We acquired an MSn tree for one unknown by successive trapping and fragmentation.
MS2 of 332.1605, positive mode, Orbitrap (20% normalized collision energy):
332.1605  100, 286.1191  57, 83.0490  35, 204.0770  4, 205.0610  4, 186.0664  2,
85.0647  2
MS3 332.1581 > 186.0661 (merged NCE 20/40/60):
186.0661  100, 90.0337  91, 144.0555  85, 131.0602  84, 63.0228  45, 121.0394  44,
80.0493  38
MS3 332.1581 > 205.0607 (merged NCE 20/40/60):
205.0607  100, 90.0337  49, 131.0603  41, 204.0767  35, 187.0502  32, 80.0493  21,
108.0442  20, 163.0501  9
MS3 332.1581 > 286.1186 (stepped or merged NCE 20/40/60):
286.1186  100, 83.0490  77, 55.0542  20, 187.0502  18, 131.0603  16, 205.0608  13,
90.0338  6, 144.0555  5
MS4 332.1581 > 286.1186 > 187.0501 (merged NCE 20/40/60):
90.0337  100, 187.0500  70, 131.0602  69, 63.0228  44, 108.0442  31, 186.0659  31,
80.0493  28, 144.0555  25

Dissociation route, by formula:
C17H22N3O4+ -(C7H14O3)-> C10H8N3O+
C17H22N3O4+ -(C2H6O)-> C15H16N3O3+ -(C5H9NO)-> C10H7N2O2+
{"adduct": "[M+H]+", "formula": "C17H21N3O4", "smiles": "CCOC1COCCC1NC(=O)c1cccn2c(=O)cc(C)nc12"}
